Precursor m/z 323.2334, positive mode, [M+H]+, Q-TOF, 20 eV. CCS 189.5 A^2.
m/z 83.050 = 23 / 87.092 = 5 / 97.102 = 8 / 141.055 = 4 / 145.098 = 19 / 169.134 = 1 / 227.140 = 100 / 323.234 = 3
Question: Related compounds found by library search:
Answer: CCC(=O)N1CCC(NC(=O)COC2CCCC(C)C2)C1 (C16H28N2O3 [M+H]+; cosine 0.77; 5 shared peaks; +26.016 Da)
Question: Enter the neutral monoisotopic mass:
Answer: 322.2256
Question: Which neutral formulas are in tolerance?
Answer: C18H30N2O3 (+1.5 ppm), C16H35O4P (-3.6 ppm), C16H27FN6 (-6.2 ppm), C15H34N2O3S (-9.0 ppm), C16H29F3N2O (+9.1 ppm); 16 CHNOPSFCl formulas within 10 ppm
Question: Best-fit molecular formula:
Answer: C18H30N2O3
Question: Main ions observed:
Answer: 227.140 C11H19N2O3+, 145.098 C6H13N2O2+, 97.102 C7H13+, 87.092 C4H11N2+, 83.050 C5H7O+
Question: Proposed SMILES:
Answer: CC1CCCC(OCC(=O)N2CCN(C(=O)C3CC3C)CC2)C1
